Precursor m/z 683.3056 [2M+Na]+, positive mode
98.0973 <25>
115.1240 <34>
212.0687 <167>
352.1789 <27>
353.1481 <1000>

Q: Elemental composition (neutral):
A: C18H22N2O4
Q: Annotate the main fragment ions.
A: 353.1481 C18H22N2NaO4+, 212.0687 C11H11NNaO2+, 115.1240 C6H15N2+
Q: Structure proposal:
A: CC(O)(CN1Cc2ccccc2C1=O)C(=O)N1CC(O)(C2CC2)C1
Q: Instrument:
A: Bruker timsTOF Pro 2
Q: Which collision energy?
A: 20/40/60 eV combined
Q: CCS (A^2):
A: 254.6
